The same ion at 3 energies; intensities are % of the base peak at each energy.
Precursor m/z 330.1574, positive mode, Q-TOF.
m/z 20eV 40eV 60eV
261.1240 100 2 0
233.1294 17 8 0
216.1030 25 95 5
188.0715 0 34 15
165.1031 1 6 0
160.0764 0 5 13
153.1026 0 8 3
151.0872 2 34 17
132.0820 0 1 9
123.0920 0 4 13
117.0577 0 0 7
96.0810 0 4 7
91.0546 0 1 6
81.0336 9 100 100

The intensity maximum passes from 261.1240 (C14H17N2O3+) at low energy to 81.0336 (C5H5O+) at high energy.
1. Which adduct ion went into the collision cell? [M+H]+
2. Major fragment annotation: 261.1240 C14H17N2O3+; 233.1294 C13H17N2O2+; 216.1030 C13H14NO2+; 188.0715 C11H10NO2+; 160.0764 C10H10NO+; 151.0872 C8H11N2O+; 123.0920 C7H11N2+; 81.0336 C5H5O+
3. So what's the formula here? C16H19N5O3
4. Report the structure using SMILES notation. CN1CC2C(CCCN2C(=O)c2ccc(Cn3ccnn3)o2)C1=O
